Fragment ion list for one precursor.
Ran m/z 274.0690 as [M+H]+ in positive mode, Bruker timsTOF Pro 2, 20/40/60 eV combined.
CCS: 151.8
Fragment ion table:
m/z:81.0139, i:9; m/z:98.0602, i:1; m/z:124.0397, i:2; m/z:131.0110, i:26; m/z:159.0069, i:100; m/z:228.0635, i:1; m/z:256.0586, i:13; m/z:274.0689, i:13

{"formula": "C12H10F3NO3", "smiles": "O=C(O)C1CCN(C(=O)c2ccc(F)c(F)c2F)C1"}
